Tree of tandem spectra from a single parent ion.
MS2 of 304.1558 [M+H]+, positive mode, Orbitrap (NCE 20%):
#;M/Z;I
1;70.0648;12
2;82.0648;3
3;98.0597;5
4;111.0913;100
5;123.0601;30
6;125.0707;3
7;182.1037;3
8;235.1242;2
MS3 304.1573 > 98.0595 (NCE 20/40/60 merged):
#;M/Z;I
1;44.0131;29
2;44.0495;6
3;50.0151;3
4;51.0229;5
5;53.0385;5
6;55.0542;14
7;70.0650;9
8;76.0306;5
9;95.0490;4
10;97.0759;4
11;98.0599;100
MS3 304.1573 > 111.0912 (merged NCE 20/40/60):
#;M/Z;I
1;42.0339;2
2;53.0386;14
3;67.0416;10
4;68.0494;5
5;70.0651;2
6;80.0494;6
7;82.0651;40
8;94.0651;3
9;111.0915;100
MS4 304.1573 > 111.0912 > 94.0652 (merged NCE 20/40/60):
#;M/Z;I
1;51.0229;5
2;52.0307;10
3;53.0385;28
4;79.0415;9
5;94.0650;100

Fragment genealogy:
C15H19FN5O+ -(C10H11FN4)-> C5H8NO+
C15H19FN5O+ -(C9H8FN3O)-> C6H11N2+ -(H3N)-> C6H8N+
1. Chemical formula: C15H18FN5O
2. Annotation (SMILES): CC(NC(=O)C1CCNc2c1nnn2C)c1ccc(F)cc1
